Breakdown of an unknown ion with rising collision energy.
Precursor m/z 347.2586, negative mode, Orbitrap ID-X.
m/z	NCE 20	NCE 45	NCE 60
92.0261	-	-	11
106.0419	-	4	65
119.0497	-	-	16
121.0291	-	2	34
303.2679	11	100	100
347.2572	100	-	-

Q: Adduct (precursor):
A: [M-H]-
Q: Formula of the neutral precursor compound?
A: C22H36O3
Q: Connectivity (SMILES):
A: C(CCCCCCCCCCCCCC)c1cccc(O)c1C(=O)O
Q: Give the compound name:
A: Anacardic acid
